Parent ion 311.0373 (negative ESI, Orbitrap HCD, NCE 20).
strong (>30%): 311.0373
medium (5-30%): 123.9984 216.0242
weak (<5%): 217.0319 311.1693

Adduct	[M-H]-
Neutral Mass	312.0456
Formula	C17H12O4S
Fragments	216.0242 C12H8O2S-; 123.9984 C6H4OS-
Rdbe	12
Smiles	O=C(Oc1ccc(Sc2ccc(O)cc2)cc1)c1ccco1
